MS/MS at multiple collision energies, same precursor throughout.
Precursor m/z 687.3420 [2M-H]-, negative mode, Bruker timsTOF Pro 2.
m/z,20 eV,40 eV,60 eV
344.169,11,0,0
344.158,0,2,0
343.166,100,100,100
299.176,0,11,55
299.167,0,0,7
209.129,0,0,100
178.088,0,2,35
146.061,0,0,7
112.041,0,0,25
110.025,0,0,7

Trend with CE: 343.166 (C19H23N2O4-) dominant early, 209.129 (C11H17N2O2-) dominant late.
fragments: 343.166 C19H23N2O4-, 299.176 C18H23N2O2-, 209.129 C11H17N2O2-, 178.088 C10H12NO2-, 112.041 C5H6NO2-
formula: C19H24N2O4
smiles: CN(Cc1ccc(C(=O)O)cc1)C(=O)C1CC(=O)N(C2CCCC2)C1
